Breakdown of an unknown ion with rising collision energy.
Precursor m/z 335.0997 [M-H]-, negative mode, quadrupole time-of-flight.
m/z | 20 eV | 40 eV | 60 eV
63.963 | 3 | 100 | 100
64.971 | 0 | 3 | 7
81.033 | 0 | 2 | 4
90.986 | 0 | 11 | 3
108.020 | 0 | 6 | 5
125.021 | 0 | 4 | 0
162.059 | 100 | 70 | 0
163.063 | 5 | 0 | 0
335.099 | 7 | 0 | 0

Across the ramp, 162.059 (C6H12NO2S-) is the base peak at the low end and 63.963 (O2S-) at the high end.
Question: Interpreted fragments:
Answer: 162.059 C6H12NO2S-, 90.986 C2H3O2S-, 63.963 O2S-
Question: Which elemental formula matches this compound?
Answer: C12H18F2N4O3S
Question: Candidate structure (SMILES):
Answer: CC1CN(C(=O)Nc2cnn(CC(F)F)c2)CCS(=O)(=O)C1
